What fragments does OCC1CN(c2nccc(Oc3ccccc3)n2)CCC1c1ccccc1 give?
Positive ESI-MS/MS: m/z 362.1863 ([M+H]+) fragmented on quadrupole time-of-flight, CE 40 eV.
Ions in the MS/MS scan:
abundant [above 30% of base peak]:
214.0981 [C12H12N3O+], 240.1137 [C14H14N3O+]
less abundant [5-30%]:
91.0549 [C7H7+], 129.0702 [C10H9+], 171.0557 [C10H7N2O+], 200.0823 [C11H10N3O+], 344.1760 [C22H22N3O+], 362.1869 [C22H24N3O2+]
low abundance [below 5%]:
115.0548 [C9H7+], 117.0704 [C9H9+], 131.0858 [C10H11+], 188.0827 [C10H10N3O+], 226.0976 [C13H12N3O+]
Ion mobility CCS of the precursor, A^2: 189.1
